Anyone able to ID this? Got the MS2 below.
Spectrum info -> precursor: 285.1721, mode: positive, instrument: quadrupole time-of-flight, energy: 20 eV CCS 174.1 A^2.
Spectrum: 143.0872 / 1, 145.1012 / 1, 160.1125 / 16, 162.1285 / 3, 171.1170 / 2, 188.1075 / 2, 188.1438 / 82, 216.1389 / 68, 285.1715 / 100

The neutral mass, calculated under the [M+H]+ assumption, is 285.1721 - 1.0073 = 284.1648 Da.
Accurate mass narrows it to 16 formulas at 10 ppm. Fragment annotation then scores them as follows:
C13H21FN4O2 -0.1 ppm, 97%
C14H25N2O2P -1.9 ppm, 58%
C16H20N4O +3.9 ppm, 99%
C11H26FN2O3P -5.9 ppm, 90%
C9H17FN10 +9.3 ppm, 58%
Formula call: C16H20N4O | +3.9 ppm | RDBE 9
Breaking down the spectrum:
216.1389 C14H18NO+, loss of C2H3N3
188.1438 C13H18N+, loss of C3H3N3O
160.1125 C11H14N+, loss of C5H7N3O
Structural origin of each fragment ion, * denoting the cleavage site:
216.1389 *C(C)C(=O)N1CCC(Cc2ccccc2)C1
160.1125 *N1CCC(Cc2ccccc2)C1
Conclusion: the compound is CC(C(=O)N1CCC(Cc2ccccc2)C1)n1cncn1, formula C16H20N4O.
